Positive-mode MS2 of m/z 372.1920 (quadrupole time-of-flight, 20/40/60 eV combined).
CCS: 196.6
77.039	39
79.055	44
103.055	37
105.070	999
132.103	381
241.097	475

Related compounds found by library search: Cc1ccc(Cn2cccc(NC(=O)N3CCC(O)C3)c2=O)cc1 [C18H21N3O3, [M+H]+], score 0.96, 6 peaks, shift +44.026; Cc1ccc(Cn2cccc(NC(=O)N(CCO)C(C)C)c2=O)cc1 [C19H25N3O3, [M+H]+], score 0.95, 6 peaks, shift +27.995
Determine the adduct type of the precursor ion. [M+H]+
Candidate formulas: C20H25N3O4 (+0.6 ppm), C15H28F3N3O2S (-1.9 ppm), C17H26FN3O5 (-2.5 ppm), C20H25F4NO (-6.7 ppm), C17H26F5NO2 (-9.8 ppm); 59 CHNOPSFCl formulas within 10 ppm
Which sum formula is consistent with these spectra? C20H25N3O4
RDBE: 10
Which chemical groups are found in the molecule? alcohol, urea, benzene ring, pyridine, morpholine
Proposed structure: O=c1c(NC(=O)N2CC(C)OC(CO)C2)cccn1Cc1ccc(C)cc1
